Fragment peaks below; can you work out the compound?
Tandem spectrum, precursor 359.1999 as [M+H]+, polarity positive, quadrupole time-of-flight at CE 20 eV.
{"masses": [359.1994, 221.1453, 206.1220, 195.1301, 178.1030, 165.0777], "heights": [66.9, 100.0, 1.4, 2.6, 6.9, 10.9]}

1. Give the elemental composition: C18H23FN6O
2. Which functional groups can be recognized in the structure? amide; tertiary amine; aniline nitrogen; benzene ring; piperazine; aryl fluoride
3. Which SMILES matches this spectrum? CC(NC(=O)c1nccnc1N)c1cc(F)ccc1N1CCN(C)CC1
4. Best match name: 3-amino-N-{1-[5-fluoro-2-(4-methylpiperazin-1-yl)phenyl]ethyl}pyrazine-2-carboxamide
